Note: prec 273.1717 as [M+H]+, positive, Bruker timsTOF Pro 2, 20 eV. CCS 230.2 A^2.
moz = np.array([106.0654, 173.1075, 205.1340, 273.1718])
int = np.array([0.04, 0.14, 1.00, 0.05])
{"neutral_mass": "272.1637", "fragments": "205.1340 C12H17N2O+, 173.1075 C11H13N2+, 106.0654 C7H8N+", "formula": "C15H20N4O", "smiles": "COC1CC(c2ncc[nH]2)N(Cc2cncc(C)c2)C1"}
